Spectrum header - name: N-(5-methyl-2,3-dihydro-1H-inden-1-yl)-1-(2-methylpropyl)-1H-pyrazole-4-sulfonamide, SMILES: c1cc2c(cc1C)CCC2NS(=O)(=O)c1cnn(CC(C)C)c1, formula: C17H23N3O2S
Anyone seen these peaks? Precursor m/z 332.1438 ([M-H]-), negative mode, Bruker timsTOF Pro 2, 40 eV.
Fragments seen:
> (63.9623 5) O2S-
> (77.9655 23) NO2S-
> (123.0928 100) C7H11N2-
> (144.0811 7) C10H10N-
> (187.0538 3) C7H11N2O2S-
> (202.0649 19) C7H12N3O2S-
CCS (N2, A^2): 186.3
